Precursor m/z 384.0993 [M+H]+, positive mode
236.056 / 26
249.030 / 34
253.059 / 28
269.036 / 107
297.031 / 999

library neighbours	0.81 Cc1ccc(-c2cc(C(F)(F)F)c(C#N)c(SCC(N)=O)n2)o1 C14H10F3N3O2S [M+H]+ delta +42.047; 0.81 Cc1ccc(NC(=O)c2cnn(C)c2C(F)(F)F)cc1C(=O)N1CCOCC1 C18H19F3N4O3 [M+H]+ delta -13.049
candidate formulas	C17H16F3N3O2S (+1.3 ppm), C14H17F4N3O3S (-1.7 ppm), C11H25Cl2FN3O4P (-6.1 ppm); 153 CHNOPSFCl formulas within 10 ppm
formula	C17H16F3N3O2S
fragments	297.031 C13H8F3N2OS+; 269.036 C12H8F3N2S+; 249.030 C12H7F2N2S+
smiles	CCCNC(=O)CSc1nc(-c2ccc(C)o2)cc(C(F)(F)F)c1C#N
instrument	Bruker timsTOF Pro 2
collision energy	40 eV
ccs	187.6
